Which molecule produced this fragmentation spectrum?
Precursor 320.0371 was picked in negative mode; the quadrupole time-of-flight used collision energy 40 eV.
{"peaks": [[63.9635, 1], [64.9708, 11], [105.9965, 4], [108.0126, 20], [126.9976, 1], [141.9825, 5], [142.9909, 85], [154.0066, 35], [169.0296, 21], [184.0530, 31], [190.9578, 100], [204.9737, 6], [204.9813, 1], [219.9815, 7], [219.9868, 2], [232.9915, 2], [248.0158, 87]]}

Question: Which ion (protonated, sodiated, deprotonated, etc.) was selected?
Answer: [M-H]-
Question: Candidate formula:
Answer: C12H16ClNO5S
Question: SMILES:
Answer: CCN(CCC(=O)O)S(=O)(=O)c1ccc(Cl)c(OC)c1
Question: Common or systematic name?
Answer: 3-(N-ethyl-4-chloro-3-methoxybenzenesulfonamido)propanoic acid
